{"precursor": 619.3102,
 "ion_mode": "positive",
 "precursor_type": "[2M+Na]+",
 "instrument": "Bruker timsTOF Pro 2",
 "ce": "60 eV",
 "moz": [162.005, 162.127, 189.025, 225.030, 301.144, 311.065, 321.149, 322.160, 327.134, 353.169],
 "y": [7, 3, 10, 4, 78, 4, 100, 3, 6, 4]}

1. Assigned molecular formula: C14H20F2N4O
2. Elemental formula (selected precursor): C28H40F4N8NaO2+
3. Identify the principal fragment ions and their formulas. 301.144 C14H19FN4NaO+
4. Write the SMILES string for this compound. CC1CCN(C(=O)Nc2cnn(C(F)F)c2)CC12CCC2
